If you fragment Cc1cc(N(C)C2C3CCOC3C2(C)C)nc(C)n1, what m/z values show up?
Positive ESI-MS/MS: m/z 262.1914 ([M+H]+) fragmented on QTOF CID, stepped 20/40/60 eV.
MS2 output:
Ion m/z: 262.192,138.103,125.097,97.076,176.119,122.084,135.092,149.108
Relative intensity: 100.0,58.9,7.8,7.5,6.7,5.2,3.9,3.7
